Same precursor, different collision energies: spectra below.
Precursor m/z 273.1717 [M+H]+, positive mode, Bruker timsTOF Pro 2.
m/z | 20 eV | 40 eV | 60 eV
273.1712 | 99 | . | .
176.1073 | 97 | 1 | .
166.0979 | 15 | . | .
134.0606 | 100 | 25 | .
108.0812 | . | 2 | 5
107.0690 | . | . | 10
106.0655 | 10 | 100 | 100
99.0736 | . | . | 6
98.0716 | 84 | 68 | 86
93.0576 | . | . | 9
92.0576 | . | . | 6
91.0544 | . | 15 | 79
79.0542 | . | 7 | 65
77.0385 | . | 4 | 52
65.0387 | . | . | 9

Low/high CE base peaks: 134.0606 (C8H8NO+) / 106.0655 (C7H8N+).
formula: C15H20N4O
smiles: Cc1ccc(NC(=O)CC(C)n2nc(C)nc2C)cc1
